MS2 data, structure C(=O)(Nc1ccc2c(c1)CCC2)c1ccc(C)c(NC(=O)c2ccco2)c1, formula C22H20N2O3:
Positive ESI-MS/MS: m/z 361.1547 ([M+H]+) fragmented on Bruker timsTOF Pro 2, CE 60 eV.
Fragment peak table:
tall, > 30 %: 95.014 [C5H3O2+]	200.071 [C12H10NO2+]	172.076 [C11H10NO+]	144.081 [C10H10N+]. medium, 5–30 %: 77.040 [C6H5+]	228.066 [C13H10NO3+]	127.055	81.034.
CCS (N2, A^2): 194.8
